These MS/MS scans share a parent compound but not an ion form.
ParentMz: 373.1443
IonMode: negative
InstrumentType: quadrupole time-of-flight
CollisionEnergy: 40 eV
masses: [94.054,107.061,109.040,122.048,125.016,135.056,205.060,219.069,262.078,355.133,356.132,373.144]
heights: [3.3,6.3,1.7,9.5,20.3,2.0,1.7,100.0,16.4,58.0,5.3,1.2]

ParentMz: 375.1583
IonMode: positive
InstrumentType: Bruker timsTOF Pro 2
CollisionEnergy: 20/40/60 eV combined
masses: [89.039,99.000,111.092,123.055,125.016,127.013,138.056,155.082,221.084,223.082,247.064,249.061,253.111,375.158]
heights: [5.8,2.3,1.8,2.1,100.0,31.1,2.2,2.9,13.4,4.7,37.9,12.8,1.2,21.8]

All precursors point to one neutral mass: 374.1516 from 373.1443 as [M-H]-; 374.1510 from 375.1583 as [M+H]+.
1. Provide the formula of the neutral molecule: C19H23ClN4O2
2. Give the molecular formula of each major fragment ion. from the [M-H]- precursor, 355.133 C19H20ClN4O-; 262.078 C13H13ClN3O-; 219.069 C12H12ClN2-; 125.016 C7H6Cl-; 107.061 C6H7N2-
3. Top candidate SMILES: Cc1nn(Cc2ccc(Cl)cc2)c(C)c1C(=O)NC1CCC(C(N)=O)C1
